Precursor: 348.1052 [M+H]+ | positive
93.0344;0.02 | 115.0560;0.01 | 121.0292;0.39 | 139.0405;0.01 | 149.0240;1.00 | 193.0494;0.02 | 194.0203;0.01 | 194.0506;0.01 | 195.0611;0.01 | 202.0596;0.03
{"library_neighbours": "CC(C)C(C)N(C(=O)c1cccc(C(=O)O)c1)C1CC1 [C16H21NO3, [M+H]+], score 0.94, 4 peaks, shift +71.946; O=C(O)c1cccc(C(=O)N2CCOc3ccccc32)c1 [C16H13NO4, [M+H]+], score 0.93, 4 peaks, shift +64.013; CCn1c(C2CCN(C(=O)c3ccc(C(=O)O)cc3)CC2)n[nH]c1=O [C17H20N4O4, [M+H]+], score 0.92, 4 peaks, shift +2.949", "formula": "C18H15F2NO4", "smiles": "O=C(O)c1cccc(C(=O)N2CCOC(c3ccc(F)c(F)c3)C2)c1", "instrument": "Bruker timsTOF Pro 2", "collision_energy": "40 eV", "ccs": "182.9"}
